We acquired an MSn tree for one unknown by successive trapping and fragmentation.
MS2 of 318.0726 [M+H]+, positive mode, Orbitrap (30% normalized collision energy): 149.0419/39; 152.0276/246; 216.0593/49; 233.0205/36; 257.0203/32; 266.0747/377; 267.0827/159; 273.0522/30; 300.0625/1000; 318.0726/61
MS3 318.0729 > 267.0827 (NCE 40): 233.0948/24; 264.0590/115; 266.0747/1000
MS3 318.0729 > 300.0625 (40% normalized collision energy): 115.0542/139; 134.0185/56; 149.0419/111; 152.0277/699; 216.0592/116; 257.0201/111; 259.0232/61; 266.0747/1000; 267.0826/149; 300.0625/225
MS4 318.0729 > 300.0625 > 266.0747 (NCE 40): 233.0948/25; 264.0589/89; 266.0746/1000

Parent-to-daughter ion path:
C15H16N3OS2+ -(H2O)-> C15H14N3S2+ -(H2S)-> C15H12N3S+
State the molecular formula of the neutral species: C15H15N3OS2
Structure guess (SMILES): OC(CNc1nc2cnccc2s1)(c1cccs1)C1CC1
